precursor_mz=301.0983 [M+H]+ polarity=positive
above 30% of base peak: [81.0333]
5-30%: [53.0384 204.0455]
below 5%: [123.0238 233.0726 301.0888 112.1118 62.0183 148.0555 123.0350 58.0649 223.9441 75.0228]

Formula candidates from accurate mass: C16H13FN2O3 (0.0 ppm), C8H15ClF2N6O2 (-0.9 ppm), C11H16F4N2OS (-3.1 ppm); 24 CHNOPSFCl formulas within 5 ppm. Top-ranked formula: C16H13FN2O3. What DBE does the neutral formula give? 11. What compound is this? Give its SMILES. O=C(Cc1cc(-c2ccc(F)cc2)on1)NCc1ccco1. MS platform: Orbitrap ID-X, MSn scans merged into one pseudo-MS2. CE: stepped or merged NCE 15/20/40/60.
